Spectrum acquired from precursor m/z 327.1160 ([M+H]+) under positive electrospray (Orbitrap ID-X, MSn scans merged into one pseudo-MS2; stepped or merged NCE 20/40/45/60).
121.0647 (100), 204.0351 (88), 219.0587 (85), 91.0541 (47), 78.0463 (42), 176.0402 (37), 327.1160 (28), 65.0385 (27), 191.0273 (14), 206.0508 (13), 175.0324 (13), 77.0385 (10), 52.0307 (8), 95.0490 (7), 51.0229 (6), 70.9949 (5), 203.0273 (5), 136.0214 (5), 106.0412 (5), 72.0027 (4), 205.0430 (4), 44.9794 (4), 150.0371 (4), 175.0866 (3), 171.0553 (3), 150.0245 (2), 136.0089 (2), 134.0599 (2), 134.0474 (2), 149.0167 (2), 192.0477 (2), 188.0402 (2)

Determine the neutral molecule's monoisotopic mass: 326.1089. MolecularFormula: C18H18N2O2S. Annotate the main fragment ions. 219.0587 C11H11N2OS+; 204.0351 C10H8N2OS+; 121.0647 C8H9O+; 91.0541 C7H7+; 78.0463 C6H6+. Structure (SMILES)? COc1ccc(Nc2nc(Cc3cccc(OC)c3)cs2)cc1.
